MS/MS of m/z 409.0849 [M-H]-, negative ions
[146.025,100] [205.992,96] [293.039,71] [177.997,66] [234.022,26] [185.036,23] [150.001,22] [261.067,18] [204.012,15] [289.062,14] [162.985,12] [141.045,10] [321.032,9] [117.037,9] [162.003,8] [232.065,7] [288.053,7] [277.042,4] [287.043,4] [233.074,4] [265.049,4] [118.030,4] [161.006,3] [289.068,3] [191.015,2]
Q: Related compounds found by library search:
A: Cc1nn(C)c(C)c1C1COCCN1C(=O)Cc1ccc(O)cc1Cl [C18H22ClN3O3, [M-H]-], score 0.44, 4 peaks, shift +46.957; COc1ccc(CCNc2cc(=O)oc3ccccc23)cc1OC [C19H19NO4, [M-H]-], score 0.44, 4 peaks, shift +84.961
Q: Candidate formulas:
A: C17H20ClN4O4P (+2.7 ppm), C21H18N2O5S (-3.6 ppm), C10H17F3N4O10 (+6.1 ppm), C16H13F3N6O4 (-7.0 ppm), C18H16F6O4 (-7.6 ppm); 245 CHNOPSFCl formulas within 10 ppm
Q: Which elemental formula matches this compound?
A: C21H18N2O5S
Q: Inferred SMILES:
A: COC(=O)Cc1ccccc1C(=O)Nc1nc(-c2ccc3c(c2)OCCO3)cs1
Q: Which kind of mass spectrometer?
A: Bruker timsTOF Pro 2
Q: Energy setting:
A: 60 eV
Q: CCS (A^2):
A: 203.4
